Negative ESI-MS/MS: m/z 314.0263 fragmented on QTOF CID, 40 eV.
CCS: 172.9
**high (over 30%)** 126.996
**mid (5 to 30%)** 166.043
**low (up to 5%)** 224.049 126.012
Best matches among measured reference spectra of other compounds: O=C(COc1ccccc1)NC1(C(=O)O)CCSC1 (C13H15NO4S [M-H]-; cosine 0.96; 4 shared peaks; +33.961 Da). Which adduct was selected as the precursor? [M-H]-. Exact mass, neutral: 315.0332. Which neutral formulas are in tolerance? C13H14ClNO4S (+1.2 ppm), C16H11Cl2N3 (+1.8 ppm), C14H7ClFN5O (+4.0 ppm), C10H12ClF2NO6 (+4.6 ppm); 76 CHNOPSFCl formulas within 10 ppm. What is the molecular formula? C13H14ClNO4S. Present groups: carboxylic acid; amide; thioether; benzene ring; aryl chloride. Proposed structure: O=C(COc1ccc(Cl)cc1)NC1(C(=O)O)CCSC1.
